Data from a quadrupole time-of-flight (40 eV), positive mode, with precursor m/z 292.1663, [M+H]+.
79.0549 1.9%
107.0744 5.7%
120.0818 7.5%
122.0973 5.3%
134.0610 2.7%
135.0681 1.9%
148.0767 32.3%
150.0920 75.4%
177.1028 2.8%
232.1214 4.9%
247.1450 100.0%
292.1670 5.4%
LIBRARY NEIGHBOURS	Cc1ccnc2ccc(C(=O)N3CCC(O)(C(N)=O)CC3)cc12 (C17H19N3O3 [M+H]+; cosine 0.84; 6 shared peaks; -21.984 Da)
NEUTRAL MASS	291.1583
CANDIDATE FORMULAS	C15H21N3O3 (+2.5 ppm), C13H26NO4P (-3.2 ppm), C13H23F2N3S (+3.3 ppm); 15 CHNOPSFCl formulas within 10 ppm
FORMULA	C15H21N3O3
FRAGMENTS	247.1450 C14H19N2O2+; 150.0920 C9H12NO+; 148.0767 C9H10NO+
NEUTRAL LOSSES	CH3NO (formamide (or NH3 + CO)) to 247.1450
SMILES	CC(C)c1ccc(C(=O)N2CCC(O)(C(N)=O)CC2)cn1
